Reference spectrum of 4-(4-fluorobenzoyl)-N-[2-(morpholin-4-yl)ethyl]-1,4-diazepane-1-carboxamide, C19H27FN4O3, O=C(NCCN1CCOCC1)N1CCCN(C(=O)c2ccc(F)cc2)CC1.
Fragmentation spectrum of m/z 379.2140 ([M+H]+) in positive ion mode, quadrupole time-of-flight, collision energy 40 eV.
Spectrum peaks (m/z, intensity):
ProductMz = 113.0713; 114.0917; 123.0247; 157.0978; 180.0824; 206.0979; 223.1247; 292.1464
intensity = 4; 17; 17; 100; 7; 3; 5; 23
annotation = C5H9N2O+; C6H12NO+; C7H4FO+; C7H13N2O2+; C10H11FNO+; C12H13FNO+; C12H16FN2O+; C15H19FN3O2+
Collision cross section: 183.5
